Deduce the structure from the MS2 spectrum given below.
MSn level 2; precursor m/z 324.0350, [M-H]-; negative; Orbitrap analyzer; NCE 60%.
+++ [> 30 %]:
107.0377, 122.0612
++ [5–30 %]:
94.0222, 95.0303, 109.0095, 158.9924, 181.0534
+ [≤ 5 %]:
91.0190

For [M-H]- the neutral molecule weighs 324.0350 + 1.0073 = 325.0423.
Of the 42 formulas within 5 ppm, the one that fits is C14H12FNO5S (+0.8 ppm, RDBE 9).
Explaining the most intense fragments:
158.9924 C6H4FO2S-, loss of C8H7NO3
122.0612 C7H8NO-, loss of C7H3FO4S
109.0095 C6H2FO-, loss of C8H9NO4S
107.0377 C6H5NO-, loss of C8H6FO4S
95.0303 C6H4F-, loss of C8H7NO5S
Substructures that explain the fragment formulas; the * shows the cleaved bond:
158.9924 *c1ccc(F)c(S(*)(=O)=O)c1
122.0612 *Nc1ccccc1OC
107.0377 *Nc1ccccc1O*
95.0303 *c1ccc(F)c(*)c1
Confirmed: O(C)c1ccccc1NS(=O)(=O)c1cc(C(=O)O)ccc1F (C14H12FNO5S).
